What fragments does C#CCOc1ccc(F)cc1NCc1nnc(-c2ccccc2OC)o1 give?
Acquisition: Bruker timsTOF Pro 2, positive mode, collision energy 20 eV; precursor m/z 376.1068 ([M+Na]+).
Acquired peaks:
strong (>30%): 337.0832
medium (5-30%): 376.1080 336.0756 212.0582
weak (<5%): 148.0169
CCS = 190.9
